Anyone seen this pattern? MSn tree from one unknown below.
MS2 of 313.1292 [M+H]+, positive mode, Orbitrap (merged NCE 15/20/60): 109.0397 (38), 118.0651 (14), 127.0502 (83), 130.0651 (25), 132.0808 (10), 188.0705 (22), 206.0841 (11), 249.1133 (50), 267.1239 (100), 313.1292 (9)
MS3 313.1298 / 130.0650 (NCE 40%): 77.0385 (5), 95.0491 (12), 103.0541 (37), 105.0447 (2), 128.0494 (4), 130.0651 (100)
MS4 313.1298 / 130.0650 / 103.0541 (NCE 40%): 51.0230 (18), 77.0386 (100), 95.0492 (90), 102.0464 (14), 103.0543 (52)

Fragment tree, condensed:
C16H17N4O3+, minus C7H9N3O3 gives C9H8N+, minus CHN gives C8H7+
1. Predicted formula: C16H16N4O3
2. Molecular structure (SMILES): Cc1cc(C(=O)NC(Cc2c[nH]c3ccccc23)C(=O)O)n[nH]1
